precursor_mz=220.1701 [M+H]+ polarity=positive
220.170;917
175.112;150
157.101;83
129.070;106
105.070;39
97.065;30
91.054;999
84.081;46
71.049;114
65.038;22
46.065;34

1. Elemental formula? C14H21NO
2. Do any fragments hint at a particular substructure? 91.054 = benzyl/tropylium
3. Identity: Zylofuramine
4. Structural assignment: CCNC(Cc1ccccc1)C1CCCO1
5. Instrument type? Orbitrap ID-X
6. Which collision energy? stepped or merged NCE 20/30/60
